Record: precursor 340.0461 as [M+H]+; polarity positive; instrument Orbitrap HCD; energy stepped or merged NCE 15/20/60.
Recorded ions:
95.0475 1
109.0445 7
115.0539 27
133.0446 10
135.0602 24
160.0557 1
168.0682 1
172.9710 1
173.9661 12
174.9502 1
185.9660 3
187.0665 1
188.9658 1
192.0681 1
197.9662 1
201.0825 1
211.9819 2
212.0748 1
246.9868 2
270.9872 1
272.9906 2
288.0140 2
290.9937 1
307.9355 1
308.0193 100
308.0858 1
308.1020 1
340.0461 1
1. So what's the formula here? C14H15BrFN3O
2. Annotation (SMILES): COC(C)(CNc1ncc(Br)cn1)c1ccccc1F
